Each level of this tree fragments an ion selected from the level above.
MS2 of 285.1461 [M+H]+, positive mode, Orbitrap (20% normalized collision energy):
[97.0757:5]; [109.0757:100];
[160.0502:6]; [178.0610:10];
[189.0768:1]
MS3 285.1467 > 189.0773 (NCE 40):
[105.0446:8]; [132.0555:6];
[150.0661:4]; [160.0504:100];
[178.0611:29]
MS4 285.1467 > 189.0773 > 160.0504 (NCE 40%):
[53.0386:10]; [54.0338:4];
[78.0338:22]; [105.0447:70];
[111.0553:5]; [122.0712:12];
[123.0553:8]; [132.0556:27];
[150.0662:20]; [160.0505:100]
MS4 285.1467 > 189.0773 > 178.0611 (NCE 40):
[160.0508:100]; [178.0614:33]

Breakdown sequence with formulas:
C14H17N6O+ -(C5H8N2)-> C9H9N4O+ -(CH3N)-> C8H6N3O+
{"formula": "C14H16N6O", "smiles": "Cc1ccn2ncc(C(=O)NCc3cnn(C)c3C)c2n1"}
